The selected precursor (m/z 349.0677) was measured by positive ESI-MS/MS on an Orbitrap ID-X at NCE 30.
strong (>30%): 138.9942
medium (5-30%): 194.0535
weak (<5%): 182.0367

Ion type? [M+H]+. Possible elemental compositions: C13H12ClF3N4O2 (+1.0 ppm), C10H14Cl2N8O2 (-3.6 ppm), C14H21O4PS2 (-4.2 ppm); 67 CHNOPSFCl formulas within 5 ppm. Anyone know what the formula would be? C13H12ClF3N4O2. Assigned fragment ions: 194.0535 C6H7F3N3O+. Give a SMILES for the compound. C(=O)(NCCn1nc(C(F)(F)F)n(C)c1=O)c1ccccc1Cl.
